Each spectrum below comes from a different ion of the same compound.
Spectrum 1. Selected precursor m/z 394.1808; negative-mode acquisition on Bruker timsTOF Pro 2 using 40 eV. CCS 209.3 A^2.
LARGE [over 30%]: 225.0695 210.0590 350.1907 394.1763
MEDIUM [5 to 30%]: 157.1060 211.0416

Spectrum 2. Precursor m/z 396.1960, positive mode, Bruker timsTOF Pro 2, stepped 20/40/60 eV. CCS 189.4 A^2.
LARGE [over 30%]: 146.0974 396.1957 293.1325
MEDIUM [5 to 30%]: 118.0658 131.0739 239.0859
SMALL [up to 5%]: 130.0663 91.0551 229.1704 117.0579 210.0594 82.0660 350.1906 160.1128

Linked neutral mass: 395.1881 from 394.1808 as [M-H]-; 395.1887 from 396.1960 as [M+H]+
Question: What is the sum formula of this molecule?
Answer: C19H29N3O4S
Question: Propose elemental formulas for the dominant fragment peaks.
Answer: from the [M+H]+ precursor, 293.1325 C15H21N2O2S+, 146.0974 C10H12N+, 131.0739 C9H9N+, 130.0663 C9H8N+, 118.0658 C8H8N+
Question: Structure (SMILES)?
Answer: CCN(CC(=O)O)C1CCN(S(=O)(=O)c2ccc3c(c2)N(C)CCC3)CC1
